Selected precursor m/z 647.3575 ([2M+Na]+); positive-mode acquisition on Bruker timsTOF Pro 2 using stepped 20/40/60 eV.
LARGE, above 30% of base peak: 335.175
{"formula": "C19H24N2O2"}
